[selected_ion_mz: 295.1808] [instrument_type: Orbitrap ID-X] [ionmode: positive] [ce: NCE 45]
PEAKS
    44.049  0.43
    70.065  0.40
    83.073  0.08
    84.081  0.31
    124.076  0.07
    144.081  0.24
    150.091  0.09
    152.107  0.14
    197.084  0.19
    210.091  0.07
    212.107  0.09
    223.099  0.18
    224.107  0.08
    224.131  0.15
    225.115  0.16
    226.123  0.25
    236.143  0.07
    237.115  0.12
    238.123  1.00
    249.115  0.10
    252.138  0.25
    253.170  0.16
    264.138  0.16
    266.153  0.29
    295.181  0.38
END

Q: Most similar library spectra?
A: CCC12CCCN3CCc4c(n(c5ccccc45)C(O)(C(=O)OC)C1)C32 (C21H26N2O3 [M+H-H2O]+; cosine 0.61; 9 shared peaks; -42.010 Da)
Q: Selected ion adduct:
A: [M+H]+
Q: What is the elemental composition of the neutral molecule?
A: C19H22N2O
Q: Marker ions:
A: 84.081 = tetrahydropyridinium (piperidine type)
Q: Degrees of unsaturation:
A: 10
Q: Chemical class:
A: Alkaloids and derivatives / Eburnan-type alkaloids
Q: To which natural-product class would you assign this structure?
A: Alkaloids; Tryptophan alkaloids
Q: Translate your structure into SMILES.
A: C12(CC)CCCN3CCc4c(n(c5ccccc45)C(=O)C1)C32
Q: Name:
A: eburnamonine
Q: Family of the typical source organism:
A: Apocynaceae
